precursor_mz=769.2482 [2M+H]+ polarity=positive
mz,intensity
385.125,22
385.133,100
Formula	C22H16N4O3
Instrument	Bruker timsTOF Pro 2
Collision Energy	40 eV
